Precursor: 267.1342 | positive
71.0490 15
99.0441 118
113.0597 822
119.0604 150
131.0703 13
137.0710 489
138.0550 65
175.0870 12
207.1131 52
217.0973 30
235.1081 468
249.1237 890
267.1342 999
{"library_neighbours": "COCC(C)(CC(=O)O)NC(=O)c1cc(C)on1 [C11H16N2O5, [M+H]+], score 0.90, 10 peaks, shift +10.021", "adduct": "[M+H]+", "formula": "C13H18N2O4", "precursor_ion": "C13H19N2O4+", "fragments": "249.1237 C13H17N2O3+, 235.1081 C12H15N2O3+, 137.0710 C7H9N2O+, 119.0604 C7H7N2+, 113.0597 C6H9O2+", "smiles": "COCC(C)(CC(=O)O)NC(=O)c1cccc(C)n1", "instrument": "Orbitrap ID-X", "collision_energy": "NCE 15%"}
